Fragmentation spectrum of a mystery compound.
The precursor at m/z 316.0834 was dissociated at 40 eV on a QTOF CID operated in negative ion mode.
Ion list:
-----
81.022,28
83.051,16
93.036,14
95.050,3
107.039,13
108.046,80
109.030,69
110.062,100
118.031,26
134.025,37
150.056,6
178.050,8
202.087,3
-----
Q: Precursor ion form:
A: [M-H]-
Q: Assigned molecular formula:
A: C16H15NO6
Q: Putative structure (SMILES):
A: Cc1oc(CNC(=O)C2COc3ccccc3O2)cc1C(=O)O
